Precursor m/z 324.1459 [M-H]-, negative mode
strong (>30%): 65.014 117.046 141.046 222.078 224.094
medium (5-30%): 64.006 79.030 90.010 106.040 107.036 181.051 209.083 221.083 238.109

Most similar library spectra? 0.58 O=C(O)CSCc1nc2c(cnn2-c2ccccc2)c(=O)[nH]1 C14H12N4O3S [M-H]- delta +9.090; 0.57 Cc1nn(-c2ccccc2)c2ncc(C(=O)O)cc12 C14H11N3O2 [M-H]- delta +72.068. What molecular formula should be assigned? C17H19N5O2. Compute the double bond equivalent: 11. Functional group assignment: alcohol; benzene ring; pyrazole; pyrimidine. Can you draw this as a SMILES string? Cc1nc(NCC2(O)CCOC2)c2cnn(-c3ccccc3)c2n1. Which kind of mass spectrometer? Orbitrap ID-X. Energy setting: 60% (normalized).
